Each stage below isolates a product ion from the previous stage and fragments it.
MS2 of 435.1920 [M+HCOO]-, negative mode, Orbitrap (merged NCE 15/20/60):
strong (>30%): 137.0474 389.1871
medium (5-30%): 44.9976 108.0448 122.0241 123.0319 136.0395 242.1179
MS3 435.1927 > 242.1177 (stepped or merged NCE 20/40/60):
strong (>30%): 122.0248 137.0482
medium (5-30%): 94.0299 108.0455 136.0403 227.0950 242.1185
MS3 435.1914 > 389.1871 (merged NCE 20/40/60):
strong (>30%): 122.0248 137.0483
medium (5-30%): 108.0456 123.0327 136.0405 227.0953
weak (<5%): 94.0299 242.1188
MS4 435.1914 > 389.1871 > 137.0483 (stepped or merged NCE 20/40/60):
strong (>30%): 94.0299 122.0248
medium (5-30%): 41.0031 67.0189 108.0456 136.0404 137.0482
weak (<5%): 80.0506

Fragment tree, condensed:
C25H27N2O5- -(C10H11NO3)-> C15H16NO2-
C25H27N2O5- -(CH2O2)-> C24H25N2O3- -(C17H18NO)-> C7H7NO2-
{"formula": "C24H26N2O3", "smiles": "Cc1ccc(COc2cn(CC(=O)NCCc3ccccc3)c(C)cc2=O)cc1"}
